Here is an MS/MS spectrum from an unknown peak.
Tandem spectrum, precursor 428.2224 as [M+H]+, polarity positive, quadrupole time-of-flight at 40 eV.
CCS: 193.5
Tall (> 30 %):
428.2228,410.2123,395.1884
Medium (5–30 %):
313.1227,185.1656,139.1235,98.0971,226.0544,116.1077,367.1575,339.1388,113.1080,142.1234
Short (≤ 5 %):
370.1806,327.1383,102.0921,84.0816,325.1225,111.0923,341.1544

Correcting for [M+H]+, the parent compound comes out at 428.2224 - 1.0073 = 427.2151 Da.
90 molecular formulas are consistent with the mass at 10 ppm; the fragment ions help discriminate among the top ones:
C13H33N9O3S2 +0.8 ppm, 96%
C20H33N3O5S +2.4 ppm, 100%
C18H35F2N3O2S2 +2.9 ppm, 100%
C22H30N5O2P +3.3 ppm, 100%
Fragments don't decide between C20H33N3O5S and C22H30N5O2P here. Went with C20H33N3O5S (+2.4 ppm, RDBE 6).
My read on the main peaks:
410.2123 C20H32N3O4S+, loss of water (H2O)
395.1884 C19H29N3O4S+, loss of CH5O
339.1388 C16H23N2O4S+, loss of C4H11NO
313.1227 C14H21N2O4S+, loss of C6H13NO
226.0544 C10H12NO3S+, loss of C10H22N2O2
185.1656 C10H21N2O+, loss of C10H13NO4S
139.1235 C8H15N2+, loss of C12H19NO5S
116.1077 C6H14NO+, loss of C14H20N2O4S
98.0971 C6H12N+, loss of C14H22N2O5S
Which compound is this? 1-(3-methyl-4-{2-[4-(morpholine-4-sulfonyl)phenoxy]ethyl}piperazin-1-yl)propan-2-ol, C20H33N3O5S, SMILES CC(O)CN1CCN(CCOc2ccc(S(=O)(=O)N3CCOCC3)cc2)C(C)C1.
